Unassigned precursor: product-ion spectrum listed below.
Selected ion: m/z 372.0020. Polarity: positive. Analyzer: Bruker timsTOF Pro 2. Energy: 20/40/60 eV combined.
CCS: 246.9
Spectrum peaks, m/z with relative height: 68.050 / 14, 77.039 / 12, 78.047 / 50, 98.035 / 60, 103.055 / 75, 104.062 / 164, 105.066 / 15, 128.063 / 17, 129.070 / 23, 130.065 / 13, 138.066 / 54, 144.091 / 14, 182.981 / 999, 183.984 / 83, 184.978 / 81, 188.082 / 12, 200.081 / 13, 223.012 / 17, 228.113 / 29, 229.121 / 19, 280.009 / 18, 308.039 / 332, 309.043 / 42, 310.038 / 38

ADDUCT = [M+H]+
FORMULA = C13H14BrN3O3S
SMILES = C=CCn1c(S(=O)(=O)Cc2ccc(Br)cc2C)n[nH]c1=O
